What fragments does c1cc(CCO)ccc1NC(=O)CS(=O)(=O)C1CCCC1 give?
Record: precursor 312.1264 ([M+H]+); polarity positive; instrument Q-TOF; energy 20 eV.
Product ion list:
Dominant (30-100%): 120.0811, 138.0919, 162.0918, 179.0947, 180.1025, 294.1164, 312.1270
Intermediate (5-30%): 146.0606, 164.0709, 184.0438, 226.0539, 244.0649
